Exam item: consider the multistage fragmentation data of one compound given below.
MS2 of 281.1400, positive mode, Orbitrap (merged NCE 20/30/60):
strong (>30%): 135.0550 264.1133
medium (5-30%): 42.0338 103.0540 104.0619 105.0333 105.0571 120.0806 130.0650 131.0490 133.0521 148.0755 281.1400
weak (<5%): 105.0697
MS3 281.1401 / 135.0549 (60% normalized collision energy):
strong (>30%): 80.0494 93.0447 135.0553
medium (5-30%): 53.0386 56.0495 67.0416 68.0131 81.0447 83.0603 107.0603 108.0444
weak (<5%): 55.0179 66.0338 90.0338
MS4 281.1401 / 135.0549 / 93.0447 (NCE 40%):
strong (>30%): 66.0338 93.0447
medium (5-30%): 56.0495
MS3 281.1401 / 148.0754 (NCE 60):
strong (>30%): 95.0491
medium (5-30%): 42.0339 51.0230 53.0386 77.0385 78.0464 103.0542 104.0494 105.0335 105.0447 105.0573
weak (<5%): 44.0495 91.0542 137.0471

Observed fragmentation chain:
C16H17N4O+, minus C7H7N3 gives C9H10NO+
{"adduct": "[M+H]+", "formula": "C16H16N4O", "class": "Organoheterocyclic compounds / Pyrrolopyridines", "smiles": "c12nccc(NC(=O)c3ccc(C(C)N)cc3)c1cc[nH]2"}
